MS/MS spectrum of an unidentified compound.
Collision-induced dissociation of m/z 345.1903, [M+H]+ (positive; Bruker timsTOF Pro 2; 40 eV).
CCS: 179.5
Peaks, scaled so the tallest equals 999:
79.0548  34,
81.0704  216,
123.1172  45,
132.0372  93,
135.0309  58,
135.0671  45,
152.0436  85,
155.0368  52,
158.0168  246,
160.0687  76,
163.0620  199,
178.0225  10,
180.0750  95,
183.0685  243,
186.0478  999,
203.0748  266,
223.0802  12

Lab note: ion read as [M+H]+, so M = 345.1903 - 1.0073 = 344.1830 Da.
Within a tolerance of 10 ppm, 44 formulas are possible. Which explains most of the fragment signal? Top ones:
C11H21FN10O2 -0.8 ppm, 99%
C16H23F3N4O +1.8 ppm, 100%
C19H22F2N4 +5.1 ppm, 91%
Fragment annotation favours C16H23F3N4O, with a +1.8 ppm error and RDBE of 6.
Fragment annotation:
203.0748 C7H9F2N4O+, loss of C9H15F
186.0478 C7H6F2N3O+, loss of C9H18FN
183.0685 C7H8FN4O+, loss of C9H16F2
180.0750 C6H9F3N3+, loss of C10H15NO
163.0620 C7H7N4O+, loss of C9H17F3
158.0168 C5H2F2N3O+, loss of C11H22FN
81.0704 C6H9+, loss of C10H15F3N4O
Putative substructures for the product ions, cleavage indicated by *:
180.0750 *Nc1cnn(CC)c1C(F)(F)F
Identified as FC(F)(F)c1c(NC(=O)NC2CCC3CCCC3C2)cnn1CC (molecular formula C16H23F3N4O).
